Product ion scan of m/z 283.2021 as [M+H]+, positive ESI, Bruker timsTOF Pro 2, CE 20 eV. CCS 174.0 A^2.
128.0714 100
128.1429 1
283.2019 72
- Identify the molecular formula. C15H26N2O3
- Report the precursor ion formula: C15H27N2O3+
- Translate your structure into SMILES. CC1CCC(N(C)C(=O)CN2CCC(C(=O)O)C2)CC1
- Common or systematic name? 1-{[methyl(4-methylcyclohexyl)carbamoyl]methyl}pyrrolidine-3-carboxylic acid
